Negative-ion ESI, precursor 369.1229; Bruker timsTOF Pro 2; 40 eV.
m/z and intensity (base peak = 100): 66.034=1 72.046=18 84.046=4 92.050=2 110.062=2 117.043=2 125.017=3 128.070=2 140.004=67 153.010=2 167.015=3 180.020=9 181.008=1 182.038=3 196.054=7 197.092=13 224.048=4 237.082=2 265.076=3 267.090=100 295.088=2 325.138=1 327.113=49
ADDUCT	[M-H]-
FORMULA	C17H23ClN2O5
SMILES	COc1ccc(Cl)cc1CN1CCOC(CN(CC(=O)O)C(C)=O)C1
NAME	2-[N-({4-[(5-chloro-2-methoxyphenyl)methyl]morpholin-2-yl}methyl)acetamido]acetic acid
